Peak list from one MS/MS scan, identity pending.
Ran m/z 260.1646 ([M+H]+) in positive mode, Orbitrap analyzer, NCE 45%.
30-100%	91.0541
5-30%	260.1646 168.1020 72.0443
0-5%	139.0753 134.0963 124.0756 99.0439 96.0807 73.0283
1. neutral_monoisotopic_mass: 259.1572
2. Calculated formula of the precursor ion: C16H22NO2+
3. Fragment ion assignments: 168.1020 C9H14NO2+, 139.0753 C8H11O2+, 91.0541 C7H7+
4. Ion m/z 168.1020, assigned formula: C9H14NO2+
5. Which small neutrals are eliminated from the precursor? C7H8 (toluene) to 168.1020
6. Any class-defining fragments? 91.0541 = benzyl/tropylium
7. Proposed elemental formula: C16H21NO2
8. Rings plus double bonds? 7
9. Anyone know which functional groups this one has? tertiary amine; benzene ring; piperidine
10. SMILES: c1ccc(CN2CC3CCC(C2)C32OCCO2)cc1
